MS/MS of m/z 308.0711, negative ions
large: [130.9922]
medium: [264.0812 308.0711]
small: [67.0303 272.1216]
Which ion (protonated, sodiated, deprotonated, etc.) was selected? [M-H]-
Candidate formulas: C13H15N3O4S (+0.2 ppm), C13H12F5NO2 (-1.4 ppm), C10H16FN3O5S (-3.5 ppm), C14H16FN3S2 (+4.6 ppm); 28 CHNOPSFCl formulas within 5 ppm
Predicted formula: C13H15N3O4S
Interpreted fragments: 264.0812 C12H14N3O2S-, 130.9922 C3H3N2O2S-
Functional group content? carboxylic acid; aniline nitrogen; sulfonamide; benzene ring; imidazole
Identify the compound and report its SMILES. CC(C)(C(=O)O)c1ccc(NS(=O)(=O)c2cnc[nH]2)cc1
Name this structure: 2-[4-(1H-imidazole-4-sulfonamido)phenyl]-2-methylpropanoic acid
MS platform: Orbitrap ID-X
CE: NCE 15
